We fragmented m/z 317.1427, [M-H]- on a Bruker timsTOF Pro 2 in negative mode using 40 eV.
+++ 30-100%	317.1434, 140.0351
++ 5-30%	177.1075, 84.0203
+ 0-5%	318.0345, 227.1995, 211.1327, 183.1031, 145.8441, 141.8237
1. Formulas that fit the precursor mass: C16H19FN4O2 (+2.4 ppm), C16H22N4OS (-4.6 ppm), C11H19F5N4O (+6.5 ppm), C15H23FO6 (+6.6 ppm); 37 CHNOPSFCl formulas within 10 ppm
2. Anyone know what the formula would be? C16H19FN4O2
3. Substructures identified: amide; benzene ring; aryl fluoride
4. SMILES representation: n1c(C(=O)NCC2(c3cccc(F)c3)CCCCC2)[nH][nH]c1=O
